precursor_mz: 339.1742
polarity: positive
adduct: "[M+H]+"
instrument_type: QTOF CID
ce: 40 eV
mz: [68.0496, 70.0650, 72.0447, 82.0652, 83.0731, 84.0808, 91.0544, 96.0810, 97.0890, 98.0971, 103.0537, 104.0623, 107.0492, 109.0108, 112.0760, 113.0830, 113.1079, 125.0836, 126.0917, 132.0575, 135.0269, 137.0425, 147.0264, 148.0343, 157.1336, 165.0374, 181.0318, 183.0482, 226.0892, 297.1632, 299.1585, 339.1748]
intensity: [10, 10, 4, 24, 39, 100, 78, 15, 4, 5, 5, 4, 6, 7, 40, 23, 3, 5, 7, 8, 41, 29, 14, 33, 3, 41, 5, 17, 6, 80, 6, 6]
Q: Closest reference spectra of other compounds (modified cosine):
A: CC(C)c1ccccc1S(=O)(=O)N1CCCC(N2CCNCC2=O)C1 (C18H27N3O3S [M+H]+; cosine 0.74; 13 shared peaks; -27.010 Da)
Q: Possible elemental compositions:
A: C17H26N2O3S (+1.5 ppm), C12H27ClN6OS (+4.0 ppm), C10H20F6N6 (+4.6 ppm); 43 CHNOPSFCl formulas within 10 ppm
Q: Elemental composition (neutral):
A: C17H26N2O3S
Q: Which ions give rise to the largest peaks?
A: 297.1632 C15H25N2O2S+; 165.0374 C9H9OS+; 135.0269 C8H7S+; 91.0544 C7H7+; 84.0808 C5H10N+
Q: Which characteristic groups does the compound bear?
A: amide, sulfonamide, benzene ring, pyrrolidine
Q: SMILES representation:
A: CC(=O)N1CCC(CN(C)S(=O)(=O)c2ccccc2C(C)C)C1
